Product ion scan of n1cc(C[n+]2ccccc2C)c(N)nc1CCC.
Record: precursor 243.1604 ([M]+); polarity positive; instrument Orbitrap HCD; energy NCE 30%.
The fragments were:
{mz: 81.0447, relInt: 29; mz: 94.0651, relInt: 436, ion: C6H8N+; mz: 108.0557, relInt: 55, ion: C5H6N3+; mz: 122.0715, relInt: 169, ion: C6H8N3+; mz: 135.0794, relInt: 43, ion: C7H9N3+; mz: 150.1029, relInt: 1000, ion: C8H12N3+}
